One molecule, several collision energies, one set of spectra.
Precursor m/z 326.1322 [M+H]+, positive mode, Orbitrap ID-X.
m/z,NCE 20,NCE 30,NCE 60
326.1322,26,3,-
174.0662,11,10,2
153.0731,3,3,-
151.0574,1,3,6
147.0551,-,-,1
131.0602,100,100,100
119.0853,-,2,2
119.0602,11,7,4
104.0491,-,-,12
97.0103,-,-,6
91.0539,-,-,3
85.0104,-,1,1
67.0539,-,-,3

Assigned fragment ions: 174.0662 C9H8N3O+, 131.0602 C8H7N2+, 119.0602 C7H7N2+, 104.0491 C7H6N+. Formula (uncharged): C18H19N3OS. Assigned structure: O=C(NCc1cnn2ccccc12)C1(c2cccs2)CCCC1.
